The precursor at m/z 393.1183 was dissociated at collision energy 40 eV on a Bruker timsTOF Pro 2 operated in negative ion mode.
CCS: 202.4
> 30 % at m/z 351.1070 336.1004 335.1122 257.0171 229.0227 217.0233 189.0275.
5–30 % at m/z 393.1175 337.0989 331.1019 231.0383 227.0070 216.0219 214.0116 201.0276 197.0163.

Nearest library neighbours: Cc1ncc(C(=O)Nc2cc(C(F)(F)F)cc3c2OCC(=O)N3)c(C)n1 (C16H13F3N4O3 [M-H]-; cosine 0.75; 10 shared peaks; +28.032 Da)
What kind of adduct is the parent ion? [M-H]-
Monoisotopic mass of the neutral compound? 394.1253
Possible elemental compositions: C19H21F2N2O3P (-0.5 ppm), C18H17F3N4O3 (+0.8 ppm), C12H23Cl2F3N6O (-1.7 ppm), C13H28FO8PS (+7.4 ppm), C16H25ClFN2O4P (+7.9 ppm); 161 CHNOPSFCl formulas within 10 ppm
Chemical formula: C18H17F3N4O3
Which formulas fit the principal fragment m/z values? 351.1070 C16H14F3N4O2-, 335.1122 C16H14F3N4O-, 229.0227 C9H4F3N2O2-, 227.0070 C9H2F3N2O2-, 217.0233 C8H4F3N2O2-, 214.0116 C9H3F3NO2-, 201.0276 C8H4F3N2O-, 197.0163 C8H3F2N2O2-
Double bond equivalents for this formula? 11
Inferred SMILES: Cc1ncc(C(=O)Nc2cc(C(F)(F)F)cc3c2OCC(=O)N3)c(C(C)C)n1
